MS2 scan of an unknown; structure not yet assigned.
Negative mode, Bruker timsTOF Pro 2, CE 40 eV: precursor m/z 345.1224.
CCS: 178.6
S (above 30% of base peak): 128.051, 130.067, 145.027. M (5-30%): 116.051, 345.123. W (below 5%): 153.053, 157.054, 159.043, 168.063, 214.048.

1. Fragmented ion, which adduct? [M-H]-
2. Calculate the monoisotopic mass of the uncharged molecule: 346.1293
3. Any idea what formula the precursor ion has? C19H16F3N2O-
4. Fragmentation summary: 168.063 C9H8F2N-, 153.053 C9H7F2-, 145.027 C7H4F3-, 130.067 C9H8N-, 116.051 C8H6N-
5. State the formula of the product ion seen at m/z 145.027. C7H4F3-
6. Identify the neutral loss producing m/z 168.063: C10H8FNO
7. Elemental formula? C19H17F3N2O
8. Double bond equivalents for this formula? 11
9. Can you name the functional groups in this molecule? amide, benzene ring, indole, trifluoromethyl
10. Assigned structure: CC(NC(=O)Cc1c[nH]c2ccccc12)c1ccc(C(F)(F)F)cc1
